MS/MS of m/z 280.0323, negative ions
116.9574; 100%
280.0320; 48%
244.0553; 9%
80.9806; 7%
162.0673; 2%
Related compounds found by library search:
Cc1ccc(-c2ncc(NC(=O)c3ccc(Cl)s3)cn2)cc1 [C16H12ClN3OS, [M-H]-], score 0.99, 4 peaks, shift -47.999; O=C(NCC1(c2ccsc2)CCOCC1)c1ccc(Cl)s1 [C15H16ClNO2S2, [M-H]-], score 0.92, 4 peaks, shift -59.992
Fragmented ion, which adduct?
[M-H]-
Molecular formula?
C12H12ClN3OS
Looking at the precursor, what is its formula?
C12H11ClN3OS-
Q: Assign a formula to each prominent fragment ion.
244.0553 C12H10N3OS-; 116.9574 C4H2ClS-; 80.9806 C4HS-
Parent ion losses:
ClH (hydrogen chloride) to 244.0553
Best-matching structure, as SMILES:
c1cnc2n1CC(NC(=O)c1ccc(Cl)s1)CC2
Which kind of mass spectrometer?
Bruker timsTOF Pro 2
Which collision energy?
20 eV
Collision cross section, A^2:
163.1
